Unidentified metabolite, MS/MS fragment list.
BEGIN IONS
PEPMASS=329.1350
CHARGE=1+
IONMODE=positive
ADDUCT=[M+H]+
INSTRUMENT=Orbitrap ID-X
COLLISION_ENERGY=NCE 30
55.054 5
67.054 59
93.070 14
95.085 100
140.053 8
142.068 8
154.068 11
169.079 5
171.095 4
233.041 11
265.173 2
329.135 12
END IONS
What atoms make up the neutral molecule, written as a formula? C15H24N2O2S2. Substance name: N-{2-[2-(propan-2-yl)-1,3-thiazol-4-yl]ethyl}-1-{spiro[2.3]hexan-5-yl}methanesulfonamide. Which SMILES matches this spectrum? CC(C)c1nc(CCNS(=O)(=O)CC2CC3(CC3)C2)cs1.
